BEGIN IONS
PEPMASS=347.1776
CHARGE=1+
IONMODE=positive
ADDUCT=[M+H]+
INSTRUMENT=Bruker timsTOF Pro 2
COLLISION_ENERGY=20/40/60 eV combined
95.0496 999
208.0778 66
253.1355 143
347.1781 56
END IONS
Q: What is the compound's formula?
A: C19H23FN2O3
Q: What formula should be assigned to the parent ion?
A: C19H24FN2O3+
Q: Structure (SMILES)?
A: C(CN(Cc1ccc(C)o1)C(=O)C1Cc2cc(F)ccc2O1)N(C)C
Q: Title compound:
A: N-[2-(dimethylamino)ethyl]-5-fluoro-N-[(5-methylfuran-2-yl)methyl]-2,3-dihydro-1-benzofuran-2-carboxamide
